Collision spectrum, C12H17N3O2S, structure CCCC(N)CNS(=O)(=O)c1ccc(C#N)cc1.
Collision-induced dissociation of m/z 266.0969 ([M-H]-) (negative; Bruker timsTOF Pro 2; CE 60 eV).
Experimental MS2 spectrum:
MAJOR, above 30% of base peak: m/z 118.0302; 102.0345
MODERATE, 5-30%: m/z 117.0465
MINOR, below 5%: m/z 115.0317; 90.0346; 64.9705
Ion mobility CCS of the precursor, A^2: 162.8
